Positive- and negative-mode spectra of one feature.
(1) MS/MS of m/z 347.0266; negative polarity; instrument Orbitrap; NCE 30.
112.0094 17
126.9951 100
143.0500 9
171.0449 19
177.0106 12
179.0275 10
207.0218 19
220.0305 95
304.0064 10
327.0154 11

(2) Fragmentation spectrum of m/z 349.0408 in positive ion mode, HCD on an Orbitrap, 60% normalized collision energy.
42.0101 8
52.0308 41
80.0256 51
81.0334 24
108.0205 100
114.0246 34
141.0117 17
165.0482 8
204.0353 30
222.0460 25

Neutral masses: 348.0339 from 347.0266 as [M-H]-; 348.0335 from 349.0408 as [M+H]+.
{"formula": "C16H13ClN2O3S", "fragments": "from the [M+H]+ precursor, 222.0460 C10H10N2O2S+, 204.0353 C10H8N2OS+, 114.0246 C4H6N2S+, 81.0334 C5H5O+, 52.0308 C4H4+", "smiles": "Cc1cnc(NC(=O)c2ccc(COc3ccccc3Cl)o2)s1"}
